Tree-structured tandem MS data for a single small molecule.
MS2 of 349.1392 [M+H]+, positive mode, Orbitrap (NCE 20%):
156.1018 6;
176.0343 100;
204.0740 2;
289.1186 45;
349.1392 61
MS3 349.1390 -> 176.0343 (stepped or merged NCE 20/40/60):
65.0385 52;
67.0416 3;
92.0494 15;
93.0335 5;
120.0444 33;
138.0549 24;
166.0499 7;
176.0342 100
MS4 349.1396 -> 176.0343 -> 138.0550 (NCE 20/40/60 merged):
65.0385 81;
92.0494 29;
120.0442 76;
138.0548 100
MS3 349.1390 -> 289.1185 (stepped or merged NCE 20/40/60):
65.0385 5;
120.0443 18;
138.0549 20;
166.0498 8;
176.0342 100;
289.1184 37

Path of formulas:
C17H21N2O6+ -(C8H15NO3)-> C9H6NO3+
C17H21N2O6+ -(C2H4O2)-> C15H17N2O4+
Identify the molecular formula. C17H20N2O6. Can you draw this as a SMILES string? O=C(c1cccc2c1oc(=O)n2C)N1CCC(C(O)C(=O)OC)CC1. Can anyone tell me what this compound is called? methyl 2-hydroxy-2-[1-(3-methyl-2-oxo-2,3-dihydro-1,3-benzoxazole-7-carbonyl)piperidin-4-yl]acetate.
